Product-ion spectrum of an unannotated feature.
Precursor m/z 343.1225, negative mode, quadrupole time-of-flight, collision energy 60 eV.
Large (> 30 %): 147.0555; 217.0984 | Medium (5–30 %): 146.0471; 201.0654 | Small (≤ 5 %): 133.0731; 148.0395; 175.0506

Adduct [M-H]- -> M = 343.1225 + 1.0073 = 344.1298 Da
Of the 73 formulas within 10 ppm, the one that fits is C19H21ClN2O2 (+1.8 ppm, RDBE 10).
Formulas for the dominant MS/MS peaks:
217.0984 C12H13N2O2-, loss of C7H7Cl
201.0654 C11H9N2O2-, loss of C8H11Cl
147.0555 C8H7N2O-, loss of C11H13ClO
146.0471 C8H6N2O-, loss of C11H14ClO
Each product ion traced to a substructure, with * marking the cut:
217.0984 *C(=O)Nc1cc(NC(=O)C(C)C)ccc1C
The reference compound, Cc1ccc(NC(=O)C(C)C)cc1NC(=O)c1cccc(C)c1Cl, has the formula C19H21ClN2O2.
